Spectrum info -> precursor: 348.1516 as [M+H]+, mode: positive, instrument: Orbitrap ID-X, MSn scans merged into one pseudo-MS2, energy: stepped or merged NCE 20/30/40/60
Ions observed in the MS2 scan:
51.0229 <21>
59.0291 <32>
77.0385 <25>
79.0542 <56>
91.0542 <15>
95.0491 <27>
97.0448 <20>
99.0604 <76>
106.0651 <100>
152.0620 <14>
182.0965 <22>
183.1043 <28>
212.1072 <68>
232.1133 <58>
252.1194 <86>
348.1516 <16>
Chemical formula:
C18H19F2N3O2
Annotated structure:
O=C(Nc1cccc(Cn2cccnc2=O)c1)C1CCCC(F)(F)C1
